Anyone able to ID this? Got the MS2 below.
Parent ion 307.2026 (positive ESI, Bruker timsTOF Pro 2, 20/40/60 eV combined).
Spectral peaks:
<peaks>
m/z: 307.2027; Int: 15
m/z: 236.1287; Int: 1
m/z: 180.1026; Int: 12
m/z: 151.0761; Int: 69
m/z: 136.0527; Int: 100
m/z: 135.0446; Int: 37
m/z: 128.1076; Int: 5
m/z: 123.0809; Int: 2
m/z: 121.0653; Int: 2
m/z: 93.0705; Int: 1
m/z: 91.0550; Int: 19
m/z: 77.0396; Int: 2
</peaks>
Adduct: [M+H]+
Neutral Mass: 306.1943
Diagnostic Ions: 91.0550 = benzyl/tropylium; 77.0396 = phenyl
Formula: C17H26N2O3
Rdbe: 6
Smiles: COc1cccc(CNCC2CN(C3CC3)CCO2)c1OC
